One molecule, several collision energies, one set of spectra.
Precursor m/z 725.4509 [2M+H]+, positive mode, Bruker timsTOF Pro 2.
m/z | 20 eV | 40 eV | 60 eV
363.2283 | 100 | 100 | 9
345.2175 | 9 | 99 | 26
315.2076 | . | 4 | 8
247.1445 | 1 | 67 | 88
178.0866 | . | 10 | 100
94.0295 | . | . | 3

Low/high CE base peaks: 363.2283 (C20H31N2O4+) / 178.0866 (C10H12NO2+).
Q: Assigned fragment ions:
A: 363.2283 C20H31N2O4+, 345.2175 C20H29N2O3+, 247.1445 C14H19N2O2+, 178.0866 C10H12NO2+
Q: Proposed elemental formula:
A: C20H30N2O4
Q: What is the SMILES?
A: CC(C)Cc1cc(C(=O)N2CCCC2C2COCCC2(C)O)cc(O)n1
